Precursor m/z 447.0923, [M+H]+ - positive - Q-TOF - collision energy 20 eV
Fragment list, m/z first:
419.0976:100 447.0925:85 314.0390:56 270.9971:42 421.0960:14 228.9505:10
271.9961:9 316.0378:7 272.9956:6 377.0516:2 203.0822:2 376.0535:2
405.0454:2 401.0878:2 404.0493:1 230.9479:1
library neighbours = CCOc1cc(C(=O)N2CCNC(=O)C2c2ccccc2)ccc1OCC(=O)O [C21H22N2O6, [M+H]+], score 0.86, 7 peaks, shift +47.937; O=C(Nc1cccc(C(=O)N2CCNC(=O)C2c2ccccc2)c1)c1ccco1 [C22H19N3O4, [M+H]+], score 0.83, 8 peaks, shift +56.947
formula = C21H23BrN2O4
neutral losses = CO (carbon monoxide) to 419.0976
rdbe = 11
smiles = CCCOc1c(Br)cc(C(=O)N2CCNC(=O)C2c2ccccc2)cc1OC
